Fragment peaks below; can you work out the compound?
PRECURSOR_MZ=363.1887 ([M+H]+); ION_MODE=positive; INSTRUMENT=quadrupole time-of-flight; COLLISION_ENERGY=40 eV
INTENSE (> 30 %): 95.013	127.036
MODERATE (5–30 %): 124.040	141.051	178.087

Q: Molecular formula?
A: C20H24F2N2O2
Q: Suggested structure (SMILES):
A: CC(C)C(NC1CCN(C(=O)c2ccco2)CC1)c1cc(F)ccc1F
